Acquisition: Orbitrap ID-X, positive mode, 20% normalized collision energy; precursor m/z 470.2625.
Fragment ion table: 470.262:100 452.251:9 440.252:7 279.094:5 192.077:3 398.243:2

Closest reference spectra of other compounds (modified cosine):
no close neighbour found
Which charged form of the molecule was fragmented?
[M+H]+
Molecular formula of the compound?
C22H31N9O3
Structural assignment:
CCn1nc(C2CCN(C(=O)CCO)CC2)nc1-c1cnc(N)c(-c2nnc(C(C)(C)C)o2)n1
